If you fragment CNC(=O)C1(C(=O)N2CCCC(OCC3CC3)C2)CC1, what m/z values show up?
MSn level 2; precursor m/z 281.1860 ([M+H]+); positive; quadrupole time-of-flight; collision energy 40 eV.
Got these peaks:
ProductMz         RelativeIntensity label
84.0812           100               C5H10N+
126.0557          62                C6H8NO2+
97.0291           41                C5H5O2+
69.0337           32                C4H5O+
113.0241          25
110.0605          18                C6H8NO+
128.0714          18                C6H10NO2+
102.0921          14                C5H12NO+
178.0871          13                C10H12NO2+
82.0653           12                C5H8N+
196.0974          11                C10H14NO3+
95.0135           9                 C5H3O2+
CCS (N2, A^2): 164.0
